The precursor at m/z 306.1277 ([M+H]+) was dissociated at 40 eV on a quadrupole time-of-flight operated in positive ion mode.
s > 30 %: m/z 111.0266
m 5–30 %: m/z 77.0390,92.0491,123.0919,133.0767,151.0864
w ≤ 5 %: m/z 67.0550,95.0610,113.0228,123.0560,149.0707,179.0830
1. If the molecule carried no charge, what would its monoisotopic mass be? 305.1198
2. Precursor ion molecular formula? C15H20N3O2S+
3. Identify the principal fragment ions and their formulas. 179.0830 C9H11N2O2+, 151.0864 C8H11N2O+, 133.0767 C8H9N2+, 123.0919 C7H11N2+, 123.0560 C6H7N2O+, 111.0266 C6H7S+, 95.0610 C5H7N2+, 92.0491 C6H6N+
4. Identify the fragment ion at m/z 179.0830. C9H11N2O2+
5. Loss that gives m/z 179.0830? C6H9NS
6. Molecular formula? C15H19N3O2S
7. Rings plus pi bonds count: 8
8. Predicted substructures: amide; thiophene; pyrazole
9. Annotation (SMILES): CC(NC(=O)c1cn(C)nc1C1CCOC1)c1cccs1
10. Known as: 1-methyl-3-(oxolan-3-yl)-N-[1-(thiophen-2-yl)ethyl]-1H-pyrazole-4-carboxamide
